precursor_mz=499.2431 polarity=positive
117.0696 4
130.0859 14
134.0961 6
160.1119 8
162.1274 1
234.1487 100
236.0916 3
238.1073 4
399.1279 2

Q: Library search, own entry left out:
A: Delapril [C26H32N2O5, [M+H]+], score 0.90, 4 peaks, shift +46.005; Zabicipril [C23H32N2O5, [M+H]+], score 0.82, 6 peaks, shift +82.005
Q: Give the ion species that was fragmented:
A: [M+H]+
Q: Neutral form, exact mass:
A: 498.2366
Q: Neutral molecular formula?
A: C27H34N2O7
Q: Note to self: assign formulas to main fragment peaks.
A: 238.1073 C12H16NO4+, 236.0916 C12H14NO4+, 234.1487 C14H20NO2+, 160.1119 C11H14N+, 134.0961 C9H12N+, 130.0859 C6H12NO2+, 117.0696 C9H9+
Q: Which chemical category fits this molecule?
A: Carboxylic acids and derivatives / Amino acids, peptides, and analogues
Q: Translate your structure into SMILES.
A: CCOC(=O)C(CCc1ccccc1)NC(C)C(=O)N1Cc2cc(OC)c(OC)cc2CC1C(=O)O
Q: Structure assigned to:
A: Moexipril
Q: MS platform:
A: Orbitrap ID-X
Q: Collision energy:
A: 30% (normalized)
